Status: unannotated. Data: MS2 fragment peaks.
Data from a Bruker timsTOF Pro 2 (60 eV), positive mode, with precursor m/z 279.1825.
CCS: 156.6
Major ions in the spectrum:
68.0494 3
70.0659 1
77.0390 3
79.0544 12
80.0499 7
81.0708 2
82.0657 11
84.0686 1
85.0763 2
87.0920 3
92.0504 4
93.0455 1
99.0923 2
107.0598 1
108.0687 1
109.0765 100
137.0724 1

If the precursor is [M+H]+, then M = 279.1825 - 1.0073 = 278.1752 Da.
Even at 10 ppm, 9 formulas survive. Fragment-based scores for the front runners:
C11H23FN4O3 -0.7 ppm, 20%
C12H27N2O3P -2.5 ppm, 17%
C14H22N4O2 +3.4 ppm, 100%
C9H23ClN8 +6.5 ppm, 17%
C9H20F2N8 -9.6 ppm, 93%
The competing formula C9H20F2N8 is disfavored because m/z 137.0724, explained by C14H22N4O2 as C7H9N2O+, is not a subformula ion of it.
The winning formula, C14H22N4O2, shows a +3.4 ppm deviation and RDBE 6.
Explained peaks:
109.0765 C6H9N2+, loss of C8H14N2O2
92.0504 C6H6N+, loss of C8H17N3O2
82.0657 C5H8N+, loss of C9H15N3O2
80.0499 C5H6N+, loss of C9H17N3O2
The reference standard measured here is 1-{4-[2-(3,5-dimethyl-1H-pyrazol-1-yl)acetyl]piperazin-1-yl}propan-1-one, C14H22N4O2, CCC(=O)N1CCN(C(=O)Cn2nc(C)cc2C)CC1.
